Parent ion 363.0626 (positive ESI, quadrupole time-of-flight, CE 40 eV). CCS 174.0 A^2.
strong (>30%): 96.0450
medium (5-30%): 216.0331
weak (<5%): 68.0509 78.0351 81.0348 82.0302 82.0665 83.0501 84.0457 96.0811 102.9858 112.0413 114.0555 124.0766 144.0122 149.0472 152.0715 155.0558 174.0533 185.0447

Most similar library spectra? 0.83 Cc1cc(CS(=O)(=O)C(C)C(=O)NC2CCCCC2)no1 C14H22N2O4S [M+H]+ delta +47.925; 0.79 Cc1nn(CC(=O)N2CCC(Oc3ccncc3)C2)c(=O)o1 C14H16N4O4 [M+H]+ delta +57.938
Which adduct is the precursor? [M+H]+
Formula: C14H13F3N2O4S
Suggested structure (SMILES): C(C)(C(=O)Nc1ccc(F)c(F)c1F)S(=O)(=O)Cc1cc(C)on1
